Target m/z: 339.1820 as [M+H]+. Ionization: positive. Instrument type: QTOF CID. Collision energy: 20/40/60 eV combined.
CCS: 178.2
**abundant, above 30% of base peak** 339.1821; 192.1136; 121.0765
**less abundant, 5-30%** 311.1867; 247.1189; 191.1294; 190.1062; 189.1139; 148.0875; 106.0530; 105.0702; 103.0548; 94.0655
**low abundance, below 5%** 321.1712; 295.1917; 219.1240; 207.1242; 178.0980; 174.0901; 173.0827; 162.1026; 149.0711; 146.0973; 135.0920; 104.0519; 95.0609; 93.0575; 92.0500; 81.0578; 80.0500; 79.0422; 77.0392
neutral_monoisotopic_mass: 338.1743. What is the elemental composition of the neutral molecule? C19H22N4O2. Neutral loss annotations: CO (carbon monoxide) to 311.1867. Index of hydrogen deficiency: 11. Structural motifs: amide; lactam; benzene ring; pyridine; piperazine. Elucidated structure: Cc1ccccc1C1C(=O)NCCN1C(=O)c1cc(N(C)C)ccn1.
